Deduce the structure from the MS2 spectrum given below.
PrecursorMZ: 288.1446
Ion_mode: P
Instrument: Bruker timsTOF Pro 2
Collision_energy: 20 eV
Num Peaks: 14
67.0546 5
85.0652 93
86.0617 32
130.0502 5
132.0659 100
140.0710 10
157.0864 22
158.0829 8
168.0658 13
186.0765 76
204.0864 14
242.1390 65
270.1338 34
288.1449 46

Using [M+H]+, the arithmetic 288.1446 - 1.0073 gives 287.1373 Da for M.
Considering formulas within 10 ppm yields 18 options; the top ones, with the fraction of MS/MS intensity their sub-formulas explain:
C13H21NO6 +1.5 ppm, 89%
C11H23F2NO3S +2.3 ppm, 80%
C11H18FN5O3 -7.1 ppm, 52%
C12H22N3O3P -8.9 ppm, 52%
C13H21NO6 (+1.5 ppm, RDBE 4) gives the best fit to the product ions.
Here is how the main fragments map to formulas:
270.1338 C13H20NO5+, loss of water (H2O)
242.1390 C12H20NO4+, loss of formic acid (or H2O + CO) (CH2O2)
186.0765 C8H12NO4+, loss of C5H10O2
132.0659 C5H10NO3+, loss of C8H12O3
85.0652 C5H9O+, loss of C8H13NO5
Fragment-to-structure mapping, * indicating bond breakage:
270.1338 *C(=O)C1COCCN1C(=O)CCOCC1CCCO1
242.1390 *C1COCCN1C(=O)CCOCC1CCCO1
186.0765 *CCC(=O)N1CCOCC1C(=O)O
132.0659 *N1CCOCC1C(=O)O
The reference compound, O=C(O)C1COCCN1C(=O)CCOCC1CCCO1, has the formula C13H21NO6.
